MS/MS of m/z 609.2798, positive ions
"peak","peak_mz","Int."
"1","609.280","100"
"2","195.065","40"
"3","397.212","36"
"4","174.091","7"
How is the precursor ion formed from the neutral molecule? [M+H]+
neutral_monoisotopic_mass: 608.2734
Formula: C33H40N2O9
Elemental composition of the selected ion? C33H41N2O9+
Note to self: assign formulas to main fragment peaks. 397.212 C23H29N2O4+, 195.065 C10H11O4+, 174.091 C11H12NO+
Sum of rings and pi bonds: 15
Chemical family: Alkaloids and derivatives / Yohimbine alkaloids
Known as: reserpine
Translate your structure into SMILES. COC(=O)C1C2CC3c4[nH]c5cc(OC)ccc5c4CCN3CC2CC(OC(=O)c2cc(OC)c(OC)c(OC)c2)C1OC
Usual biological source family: Apocynaceae
Instrument: Orbitrap ID-X
CE: NCE 20%
